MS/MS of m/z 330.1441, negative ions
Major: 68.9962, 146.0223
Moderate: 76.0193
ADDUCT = [M-H]-
CANDIDATE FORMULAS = C15H20F3N3O2 (+1.9 ppm), C13H25N5OS2 (+4.0 ppm), C13H19F6N3 (+9.2 ppm); 44 CHNOPSFCl formulas within 10 ppm
FORMULA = C15H20F3N3O2
FRAGMENTS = 146.0223 C6H3F3N-; 76.0193 C5H2N-; 68.9962 CF3-
GROUPS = amide; tertiary amine; pyridine; morpholine; trifluoromethyl
SMILES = CC(C)(CNC(=O)c1ccc(C(F)(F)F)nc1)N1CCOCC1
INSTRUMENT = Bruker timsTOF Pro 2
COLLISION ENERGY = 60 eV
CCS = 177.4
